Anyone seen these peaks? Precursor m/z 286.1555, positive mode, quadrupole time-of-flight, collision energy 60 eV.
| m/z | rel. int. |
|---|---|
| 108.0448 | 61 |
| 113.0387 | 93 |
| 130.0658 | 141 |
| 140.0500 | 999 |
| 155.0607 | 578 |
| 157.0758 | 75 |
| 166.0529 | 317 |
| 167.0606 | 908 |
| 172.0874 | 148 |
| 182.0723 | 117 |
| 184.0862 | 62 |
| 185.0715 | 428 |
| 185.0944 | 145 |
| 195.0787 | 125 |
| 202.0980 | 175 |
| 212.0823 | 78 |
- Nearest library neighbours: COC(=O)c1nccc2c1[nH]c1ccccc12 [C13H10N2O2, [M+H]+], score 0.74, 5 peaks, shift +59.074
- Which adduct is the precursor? [M+H]+
- Formula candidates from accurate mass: C7H21FN7O2P (+1.4 ppm), C16H19N3O2 (+1.7 ppm), C11H19F4N3O (+6.3 ppm), C9H16FN9O (+7.2 ppm); 20 CHNOPSFCl formulas within 10 ppm
- Which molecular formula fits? C16H19N3O2
- Annotated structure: O=C(Nc1ccc(-c2cc(CO)ccn2)cn1)C(C)(C)C
